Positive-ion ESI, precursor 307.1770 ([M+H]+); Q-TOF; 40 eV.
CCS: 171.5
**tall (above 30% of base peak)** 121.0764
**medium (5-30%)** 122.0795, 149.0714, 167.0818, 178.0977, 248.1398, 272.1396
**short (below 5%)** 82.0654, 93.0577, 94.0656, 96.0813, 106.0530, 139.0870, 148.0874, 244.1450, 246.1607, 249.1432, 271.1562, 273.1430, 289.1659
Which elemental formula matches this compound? C15H22N4O3. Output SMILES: CN(C)c1ccnc(C(=O)N2CCCC(O)(CC(N)=O)C2)c1.
